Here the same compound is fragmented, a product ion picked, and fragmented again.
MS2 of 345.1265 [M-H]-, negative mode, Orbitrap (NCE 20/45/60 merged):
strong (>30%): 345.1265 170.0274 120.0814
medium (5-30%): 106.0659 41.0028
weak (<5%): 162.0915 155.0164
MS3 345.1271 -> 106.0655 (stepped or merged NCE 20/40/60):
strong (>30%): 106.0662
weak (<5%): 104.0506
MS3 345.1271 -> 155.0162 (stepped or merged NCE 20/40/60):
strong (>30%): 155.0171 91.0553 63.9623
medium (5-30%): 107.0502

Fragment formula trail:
C18H21N2O3S- -(C11H13NO3S)-> C7H8N-
C18H21N2O3S- -(C11H14N2O)-> C7H7O2S-
Formula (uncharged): C18H22N2O3S. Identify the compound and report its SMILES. Cc1ccc(S(=O)(=O)NCCC(=O)Nc2c(C)cccc2C)cc1.
